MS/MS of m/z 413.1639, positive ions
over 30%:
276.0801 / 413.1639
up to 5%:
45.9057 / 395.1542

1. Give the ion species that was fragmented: [M+H]+
2. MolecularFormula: C21H24N4O3S
3. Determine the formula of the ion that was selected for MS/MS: C21H25N4O3S+
4. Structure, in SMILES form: CCOc1ccc(NC(=O)CSc2nnc(Cc3ccc(OC)cc3)n2C)cc1
5. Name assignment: N-(4-ethoxyphenyl)-2-{[5-(4-methoxybenzyl)-4-methyl-4H-1,2,4-triazol-3-yl]sulfanyl}acetamide
6. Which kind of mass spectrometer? Orbitrap ID-X
7. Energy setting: NCE 20
